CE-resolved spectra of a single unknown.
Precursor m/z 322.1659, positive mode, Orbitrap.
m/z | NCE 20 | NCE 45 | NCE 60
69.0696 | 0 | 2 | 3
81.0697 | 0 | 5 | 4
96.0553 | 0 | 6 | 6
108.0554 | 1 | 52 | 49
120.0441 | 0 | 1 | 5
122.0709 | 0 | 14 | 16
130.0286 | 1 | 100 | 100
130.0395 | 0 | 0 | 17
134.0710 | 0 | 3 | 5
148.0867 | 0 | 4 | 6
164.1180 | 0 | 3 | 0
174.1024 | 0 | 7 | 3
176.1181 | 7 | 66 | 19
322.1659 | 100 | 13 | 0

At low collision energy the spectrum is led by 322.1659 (C18H20N5O+); at high energy, 130.0286 (C8H4NO+) takes over.
{"adduct": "[M+H]+", "formula": "C18H19N5O", "smiles": "N#Cc1ccc(C(=O)NCC2CCN(c3ncccn3)CC2)cc1"}
